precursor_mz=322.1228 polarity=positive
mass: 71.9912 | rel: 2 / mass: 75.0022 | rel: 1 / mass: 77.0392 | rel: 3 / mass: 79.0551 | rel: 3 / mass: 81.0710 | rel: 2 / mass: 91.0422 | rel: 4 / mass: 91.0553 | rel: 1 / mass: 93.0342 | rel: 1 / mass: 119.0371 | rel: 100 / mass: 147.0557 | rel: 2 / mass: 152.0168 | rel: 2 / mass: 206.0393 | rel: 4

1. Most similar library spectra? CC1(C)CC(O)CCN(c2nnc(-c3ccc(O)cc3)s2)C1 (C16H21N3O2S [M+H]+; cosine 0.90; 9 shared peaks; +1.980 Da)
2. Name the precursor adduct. [M+H]+
3. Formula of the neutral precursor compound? C15H19N3O3S
4. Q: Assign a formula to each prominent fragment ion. 206.0393 C9H8N3OS+; 91.0422 C6H5N+; 77.0392 C6H5+
5. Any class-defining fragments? 77.0392 = phenyl
6. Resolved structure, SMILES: Oc1ccc(-c2nnc(NCCC3(O)CCOCC3)s2)cc1
7. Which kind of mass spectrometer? Bruker timsTOF Pro 2
8. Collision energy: 60 eV
9. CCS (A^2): 179.8
